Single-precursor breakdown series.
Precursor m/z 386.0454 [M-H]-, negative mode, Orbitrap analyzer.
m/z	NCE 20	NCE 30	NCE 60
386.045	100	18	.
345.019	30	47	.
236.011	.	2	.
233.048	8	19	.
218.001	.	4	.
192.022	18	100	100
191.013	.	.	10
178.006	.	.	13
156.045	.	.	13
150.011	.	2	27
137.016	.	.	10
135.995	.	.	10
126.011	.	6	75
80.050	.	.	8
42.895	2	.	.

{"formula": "C19H15Cl2N3O2", "smiles": "Cc1cc(C(=CNc2ccc(Cl)cc2)C(=O)Nc2ccc(Cl)cc2)on1", "name": "CCMI"}
